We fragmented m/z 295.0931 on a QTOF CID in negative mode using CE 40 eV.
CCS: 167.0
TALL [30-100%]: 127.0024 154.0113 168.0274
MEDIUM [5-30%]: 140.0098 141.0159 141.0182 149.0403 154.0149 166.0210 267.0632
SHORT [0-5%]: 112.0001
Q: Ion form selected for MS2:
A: [M-H]-
Q: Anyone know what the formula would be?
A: C14H17FN2O2S
Q: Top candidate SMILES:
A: O=C(NC1CCSc2c(F)cccc21)C1CC(O)CN1
